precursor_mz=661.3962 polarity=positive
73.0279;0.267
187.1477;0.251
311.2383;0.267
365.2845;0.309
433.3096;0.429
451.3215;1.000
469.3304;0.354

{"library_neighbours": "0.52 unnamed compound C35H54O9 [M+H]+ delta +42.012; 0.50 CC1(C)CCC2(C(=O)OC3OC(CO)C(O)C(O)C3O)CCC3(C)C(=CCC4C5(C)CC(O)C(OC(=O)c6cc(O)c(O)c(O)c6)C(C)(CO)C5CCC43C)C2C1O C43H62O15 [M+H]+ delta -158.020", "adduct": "[M+H]+", "formula": "C37H56O10", "np_class": "Terpenoids > Triterpenoids", "groups": "ester, alcohol, glycoside, epoxide, steroid-type tetracycle", "smiles": "CC(=O)OC1CC23CC24CCC(OC2OCC(O)C(O)C2O)C(C)(C)C4CCC3C2(C)CC3OC4(CC(C)C3C12C)OCC1(C)OC14", "main_family": "Ranunculaceae", "instrument": "Orbitrap ID-X", "collision_energy": "NCE 20%"}
